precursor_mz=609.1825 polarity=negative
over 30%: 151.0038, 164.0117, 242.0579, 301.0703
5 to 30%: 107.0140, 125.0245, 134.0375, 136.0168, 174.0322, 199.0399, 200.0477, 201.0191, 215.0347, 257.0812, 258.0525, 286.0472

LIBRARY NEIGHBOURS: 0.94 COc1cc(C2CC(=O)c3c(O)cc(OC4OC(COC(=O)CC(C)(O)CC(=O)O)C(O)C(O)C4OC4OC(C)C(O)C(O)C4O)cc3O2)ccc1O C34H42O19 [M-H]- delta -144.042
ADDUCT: [M-H]-
NEUTRAL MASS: 610.1898
CANDIDATE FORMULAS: C28H34O15 (0.0 ppm), C18H38ClF3N4O11S (-0.1 ppm), C28H25F3N8O5 (-0.4 ppm), C24H42Cl2FO10P (+3.5 ppm), C19H32Cl2F4N10O4 (-3.8 ppm); 443 CHNOPSFCl formulas within 5 ppm
FORMULA: C28H34O15
CLASS: Flavonoids / Flavonoid glycosides
NAME: hesperidin
SMILES: COc1ccc(C2CC(=O)c3c(O)cc(OC4OC(COC5OC(C)C(O)C(O)C5O)C(O)C(O)C4O)cc3O2)cc1O
REPORTED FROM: Citrus reticulata, Citrus deliciosa and others
INSTRUMENT: Orbitrap ID-X
COLLISION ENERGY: NCE 60%
